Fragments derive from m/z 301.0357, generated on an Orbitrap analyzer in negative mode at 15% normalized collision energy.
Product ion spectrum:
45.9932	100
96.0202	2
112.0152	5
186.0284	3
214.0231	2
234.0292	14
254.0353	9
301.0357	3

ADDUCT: [M-H]-
FORMULA: C8H7F5N4O3
SMILES: O=C(Cn1ccnc1[N+](=O)[O-])NCC(F)(F)C(F)(F)F
NAME: EF-5
